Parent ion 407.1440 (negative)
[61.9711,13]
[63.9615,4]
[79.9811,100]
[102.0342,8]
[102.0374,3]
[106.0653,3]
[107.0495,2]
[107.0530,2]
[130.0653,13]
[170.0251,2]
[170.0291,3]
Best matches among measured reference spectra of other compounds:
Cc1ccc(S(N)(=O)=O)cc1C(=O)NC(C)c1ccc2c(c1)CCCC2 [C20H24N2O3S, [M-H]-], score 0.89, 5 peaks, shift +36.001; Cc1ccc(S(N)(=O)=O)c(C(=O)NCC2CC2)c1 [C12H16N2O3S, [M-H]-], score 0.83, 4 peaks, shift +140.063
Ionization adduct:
[M-H]-
Molecular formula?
C23H24N2O3S
What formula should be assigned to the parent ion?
C23H23N2O3S-
For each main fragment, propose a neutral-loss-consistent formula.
130.0653 C9H8N-; 106.0653 C7H8N-; 102.0342 C7H4N-; 79.9811 H2NO2S-; 63.9615 O2S-; 61.9711 NOS-
Tentative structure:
Cc1ccc(C(NC(=O)c2cc(S(N)(=O)=O)ccc2C)c2ccccc2)cc1C
Which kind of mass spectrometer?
Bruker timsTOF Pro 2
Energy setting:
60 eV
Collision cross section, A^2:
209.8
